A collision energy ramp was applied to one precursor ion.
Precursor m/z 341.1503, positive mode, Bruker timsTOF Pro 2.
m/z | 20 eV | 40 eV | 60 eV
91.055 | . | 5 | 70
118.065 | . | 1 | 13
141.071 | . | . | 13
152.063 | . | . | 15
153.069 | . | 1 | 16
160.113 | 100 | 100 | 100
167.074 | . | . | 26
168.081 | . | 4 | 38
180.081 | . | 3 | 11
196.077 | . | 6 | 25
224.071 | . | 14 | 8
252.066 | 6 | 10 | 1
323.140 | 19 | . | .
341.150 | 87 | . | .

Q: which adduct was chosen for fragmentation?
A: [M+H]+
Q: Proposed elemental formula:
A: C19H20N2O4
Q: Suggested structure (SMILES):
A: O=C(O)c1cc(NC(=O)C(c2ccccc2)N2CCCC2)ccc1O
